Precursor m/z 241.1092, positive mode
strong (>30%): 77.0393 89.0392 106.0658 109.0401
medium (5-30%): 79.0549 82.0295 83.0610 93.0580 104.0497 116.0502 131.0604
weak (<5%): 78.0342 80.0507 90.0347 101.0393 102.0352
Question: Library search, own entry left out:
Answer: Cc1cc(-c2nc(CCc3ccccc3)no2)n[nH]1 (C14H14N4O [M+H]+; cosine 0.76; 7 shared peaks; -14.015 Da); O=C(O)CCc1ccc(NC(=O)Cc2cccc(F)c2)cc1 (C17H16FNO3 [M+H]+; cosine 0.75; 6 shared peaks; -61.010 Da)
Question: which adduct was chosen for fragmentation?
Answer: [M+H]+
Question: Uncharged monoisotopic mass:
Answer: 240.1011
Question: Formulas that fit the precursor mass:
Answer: C13H12N4O (+3.4 ppm), C9H17FO6 (+4.2 ppm), C12H17ClN2O (-4.2 ppm), C12H16O5 (+9.0 ppm); 15 CHNOPSFCl formulas within 10 ppm
Question: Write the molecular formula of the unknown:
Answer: C13H12N4O
Question: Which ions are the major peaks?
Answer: 116.0502 C8H6N+, 109.0401 C5H5N2O+, 106.0658 C7H8N+, 104.0497 C7H6N+, 93.0580 C6H7N+, 89.0392 C7H5+, 79.0549 C6H7+, 77.0393 C6H5+
Question: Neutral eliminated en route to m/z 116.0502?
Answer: C5H7N3O
Question: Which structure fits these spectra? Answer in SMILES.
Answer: N(C(=O)c1cn[nH]c1C)c1ccc(CC#N)cc1
Question: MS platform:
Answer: Bruker timsTOF Pro 2
Question: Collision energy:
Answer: 60 eV
